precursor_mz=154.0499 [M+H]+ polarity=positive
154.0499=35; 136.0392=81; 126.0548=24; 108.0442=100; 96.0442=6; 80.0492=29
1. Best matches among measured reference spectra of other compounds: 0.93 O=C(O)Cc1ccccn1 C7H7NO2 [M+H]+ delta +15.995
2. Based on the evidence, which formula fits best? C7H7NO3
3. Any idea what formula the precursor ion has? C7H8NO3+
4. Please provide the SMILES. OC(=O)Cn1ccccc1=O
5. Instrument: Orbitrap ID-X
6. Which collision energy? NCE 20
